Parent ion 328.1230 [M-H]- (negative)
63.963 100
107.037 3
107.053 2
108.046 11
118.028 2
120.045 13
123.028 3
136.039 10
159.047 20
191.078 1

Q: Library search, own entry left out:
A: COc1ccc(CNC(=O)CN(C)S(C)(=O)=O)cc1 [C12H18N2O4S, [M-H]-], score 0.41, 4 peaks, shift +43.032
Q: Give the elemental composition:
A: C15H23NO5S
Q: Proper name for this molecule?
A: 2-cyclopentyl-N-[2-hydroxy-6-(hydroxymethyl)phenyl]-2-methoxyethane-1-sulfonamide
Q: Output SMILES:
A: COC(CS(=O)(=O)Nc1c(O)cccc1CO)C1CCCC1
Q: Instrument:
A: Bruker timsTOF Pro 2
Q: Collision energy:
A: 60 eV
Q: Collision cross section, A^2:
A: 173.8
